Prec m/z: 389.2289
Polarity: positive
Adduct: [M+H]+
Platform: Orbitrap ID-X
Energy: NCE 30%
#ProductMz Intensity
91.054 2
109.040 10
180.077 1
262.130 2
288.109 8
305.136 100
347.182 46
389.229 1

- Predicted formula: C19H28N6O3
- 2D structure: CC(C)n1c(N2CCN(C(=O)c3ccnn3C)CC2)cc(=O)n(C(C)C)c1=O
